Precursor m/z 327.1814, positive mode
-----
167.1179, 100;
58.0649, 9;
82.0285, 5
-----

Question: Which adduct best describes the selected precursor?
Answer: [M+H]+
Question: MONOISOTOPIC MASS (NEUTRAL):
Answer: 326.1743
Question: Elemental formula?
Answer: C18H22N4O2
Question: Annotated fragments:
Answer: 167.1179 C9H15N2O+; 82.0285 C4H4NO+; 58.0649 C3H8N+
Question: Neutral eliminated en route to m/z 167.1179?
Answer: C9H8N2O
Question: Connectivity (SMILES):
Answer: C(C)(c1nnc(-c2cccc(C)c2)o1)N(C)Cc1conc1CC
Question: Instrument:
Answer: Orbitrap ID-X
Question: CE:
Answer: NCE 20
